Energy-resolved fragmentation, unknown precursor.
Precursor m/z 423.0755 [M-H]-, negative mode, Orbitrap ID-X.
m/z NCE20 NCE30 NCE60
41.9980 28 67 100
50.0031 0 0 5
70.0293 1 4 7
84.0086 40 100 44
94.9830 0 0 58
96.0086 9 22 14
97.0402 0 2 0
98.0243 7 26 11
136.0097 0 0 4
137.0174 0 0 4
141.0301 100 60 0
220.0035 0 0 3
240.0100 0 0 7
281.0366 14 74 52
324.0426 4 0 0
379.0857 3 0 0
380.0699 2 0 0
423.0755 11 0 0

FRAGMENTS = 281.0366 C13H8F3N2S-; 98.0243 C4H4NO2-; 96.0086 C4H2NO2-; 84.0086 C3H2NO2-; 41.9980 CNO-
FORMULA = C18H15F3N4O3S
SMILES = c1(C(=O)NCC2CNC(=O)O2)cc2c(C)nn(-c3cccc(C(F)(F)F)c3)c2s1
